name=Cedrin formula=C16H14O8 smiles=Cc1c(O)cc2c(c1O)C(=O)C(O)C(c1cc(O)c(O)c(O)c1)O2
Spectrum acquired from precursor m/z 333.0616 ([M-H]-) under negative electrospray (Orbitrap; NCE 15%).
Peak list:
139.0400 8 C7H7O3-
175.0035 10 C9H3O4-
193.0136 100 C9H5O5-
229.0498 3 C13H9O4-
271.0599 5 C15H11O5-
315.0491 20 C16H11O7-
333.0593 9 C16H13O8-
